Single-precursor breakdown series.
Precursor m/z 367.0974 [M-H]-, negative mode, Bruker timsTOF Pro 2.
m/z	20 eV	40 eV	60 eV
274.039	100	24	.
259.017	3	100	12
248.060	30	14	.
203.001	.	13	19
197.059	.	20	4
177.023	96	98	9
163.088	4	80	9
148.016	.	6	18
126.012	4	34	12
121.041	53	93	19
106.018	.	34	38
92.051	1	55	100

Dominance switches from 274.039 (C13H9ClN3O2-) to 92.051 (C6H6N-) across the collision energy range.
fragments: 274.039 C13H9ClN3O2-; 259.017 C12H6ClN3O2-; 248.060 C12H11ClN3O-; 203.001 C10H4ClN2O-; 177.023 C9H6ClN2-; 163.088 C9H11N2O-; 121.041 C6H5N2O-; 92.051 C6H6N-
formula: C19H17ClN4O2
smiles: CN(CC(=O)Nc1ccccc1)C(=O)c1cnn(-c2cccc(Cl)c2)c1
